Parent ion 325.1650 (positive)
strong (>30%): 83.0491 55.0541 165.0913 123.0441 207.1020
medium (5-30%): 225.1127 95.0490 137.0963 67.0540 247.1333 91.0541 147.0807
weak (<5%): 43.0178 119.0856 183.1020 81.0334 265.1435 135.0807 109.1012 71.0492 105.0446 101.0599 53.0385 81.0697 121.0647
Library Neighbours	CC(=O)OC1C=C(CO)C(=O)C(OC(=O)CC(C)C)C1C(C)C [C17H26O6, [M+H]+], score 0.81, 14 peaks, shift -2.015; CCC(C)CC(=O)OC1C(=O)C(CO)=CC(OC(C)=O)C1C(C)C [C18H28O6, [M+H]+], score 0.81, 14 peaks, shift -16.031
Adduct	[M+H]+
Formula	C17H24O6
Precursor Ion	C17H25O6+
Class	Prenol lipids / Monoterpenoids
Np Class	Terpenoids; Sesquiterpenoids
Smiles	CC=C(C)C(=O)OC1C=C(CO)C(=O)C(OC(C)=O)C1C(C)C
Instrument	Orbitrap ID-X
Collision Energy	NCE 15/20/60 merged
